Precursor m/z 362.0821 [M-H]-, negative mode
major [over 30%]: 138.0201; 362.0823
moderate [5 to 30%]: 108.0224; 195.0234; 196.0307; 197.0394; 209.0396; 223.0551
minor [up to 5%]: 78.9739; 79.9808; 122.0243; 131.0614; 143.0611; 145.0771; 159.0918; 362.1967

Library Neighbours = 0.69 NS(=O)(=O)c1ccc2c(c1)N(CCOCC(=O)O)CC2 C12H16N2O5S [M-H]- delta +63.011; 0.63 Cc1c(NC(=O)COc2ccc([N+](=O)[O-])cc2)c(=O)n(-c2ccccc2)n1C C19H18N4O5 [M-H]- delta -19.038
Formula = C16H17N3O5S
Precursor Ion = C16H16N3O5S-
Fragments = 223.0551 C10H11N2O2S-; 195.0234 C8H7N2O2S-; 138.0201 C6H4NO3-
Smiles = NS(=O)(=O)c1ccc2c(c1)CCN2CCOc1ccccc1[N+](=O)[O-]
Instrument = Bruker timsTOF Pro 2
Collision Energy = stepped 20/40/60 eV
Ccs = 182.1
